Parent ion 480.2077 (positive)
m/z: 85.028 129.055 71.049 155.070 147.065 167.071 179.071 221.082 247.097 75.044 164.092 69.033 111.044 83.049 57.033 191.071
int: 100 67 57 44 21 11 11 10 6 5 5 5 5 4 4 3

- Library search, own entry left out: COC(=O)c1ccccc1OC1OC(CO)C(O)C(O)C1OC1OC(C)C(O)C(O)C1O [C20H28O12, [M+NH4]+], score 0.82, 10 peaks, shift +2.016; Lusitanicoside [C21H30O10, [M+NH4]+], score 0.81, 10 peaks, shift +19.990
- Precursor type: [M+NH4]+
- Candidate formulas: C20H30O12 (+0.3 ppm), C14H28F6N4O4S (+0.7 ppm), C16H28FN8O3PS (+2.6 ppm), C23H28F2N4S2 (+3.3 ppm); 129 CHNOPSFCl formulas within 5 ppm
- Empirical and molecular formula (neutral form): C20H30O12
- Fragmentation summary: 221.082 C12H13O4+; 179.071 C10H11O3+; 167.071 C9H11O3+; 155.070 C8H11O3+; 147.065 C6H11O4+; 129.055 C6H9O3+; 85.028 C4H5O2+; 71.049 C4H7O+
- State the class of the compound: Organooxygen compounds / Carbohydrates and carbohydrate conjugates
- What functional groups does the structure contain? alcohol; methoxy; glycoside; benzene ring
- Any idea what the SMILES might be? COc1ccc(OC2OC(COC3OC(C)C(O)C(O)C3O)C(O)C(O)C2O)cc1OC
- MS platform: Orbitrap ID-X
- Which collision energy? NCE 30
